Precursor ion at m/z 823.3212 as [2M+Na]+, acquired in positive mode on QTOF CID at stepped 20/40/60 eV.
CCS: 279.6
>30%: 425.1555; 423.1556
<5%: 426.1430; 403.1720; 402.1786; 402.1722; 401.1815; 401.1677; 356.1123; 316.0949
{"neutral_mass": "400.1666", "formula": "C21H25ClN4O2", "fragments": "423.1556 C21H25ClN4NaO2+"}
